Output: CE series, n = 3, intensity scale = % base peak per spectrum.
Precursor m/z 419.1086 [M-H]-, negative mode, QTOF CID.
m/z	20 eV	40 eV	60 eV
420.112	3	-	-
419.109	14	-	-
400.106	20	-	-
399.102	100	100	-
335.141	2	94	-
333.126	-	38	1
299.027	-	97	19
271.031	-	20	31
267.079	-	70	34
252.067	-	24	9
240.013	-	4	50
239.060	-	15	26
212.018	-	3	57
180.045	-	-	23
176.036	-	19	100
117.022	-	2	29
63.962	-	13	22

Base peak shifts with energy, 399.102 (C20H19N2O5S-) first, then 176.036 (C9H6NO3-) at the top of the ramp.
{"fragments": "399.102 C20H19N2O5S-, 252.067 C15H10NO3-, 176.036 C9H6NO3-, 117.022 C7H3NO-, 63.962 O2S-", "formula": "C20H21FN2O5S", "smiles": "COC(=O)c1ccc(F)c(NC(=O)c2cccc(S(=O)(=O)NC3CCCC3)c2)c1"}
